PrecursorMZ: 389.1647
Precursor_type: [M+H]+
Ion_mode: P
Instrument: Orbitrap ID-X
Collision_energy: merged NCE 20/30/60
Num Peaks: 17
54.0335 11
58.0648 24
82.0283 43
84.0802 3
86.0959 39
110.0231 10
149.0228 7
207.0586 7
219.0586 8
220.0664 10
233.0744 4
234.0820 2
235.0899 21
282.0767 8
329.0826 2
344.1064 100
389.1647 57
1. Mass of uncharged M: 388.1569
2. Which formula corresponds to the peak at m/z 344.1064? C17H18N3O3S+
3. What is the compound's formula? C19H24N4O3S
4. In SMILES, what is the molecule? COc1ccc(C)c2sc(N(CCCN(C)C)C(=O)c3cc(C)no3)nc12
